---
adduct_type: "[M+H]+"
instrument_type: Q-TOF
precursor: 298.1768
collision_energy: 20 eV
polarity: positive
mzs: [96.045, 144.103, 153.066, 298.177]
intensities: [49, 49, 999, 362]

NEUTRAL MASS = 297.1689
CANDIDATE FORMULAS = C14H23N3O4 (+2.2 ppm), C9H24ClN7O2 (+5.1 ppm), C14H23F4NO (-6.9 ppm); 19 CHNOPSFCl formulas within 10 ppm
FORMULA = C14H23N3O4
PRECURSOR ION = C14H24N3O4+
SMILES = COCC1CC(OC)CN1Cc1cn(C)c(=O)n(C)c1=O
